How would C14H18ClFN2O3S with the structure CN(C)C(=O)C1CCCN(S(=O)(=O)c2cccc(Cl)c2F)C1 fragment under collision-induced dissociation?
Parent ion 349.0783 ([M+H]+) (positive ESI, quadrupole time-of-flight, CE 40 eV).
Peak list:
# Intense
128.991 [C6H3ClF+],192.953 [C6H3ClFO2S+],276.026 [C11H12ClFNO2S+]
# Moderate
83.073 [C5H9N+],156.997,221.979 [C7H6ClFNO2S+]
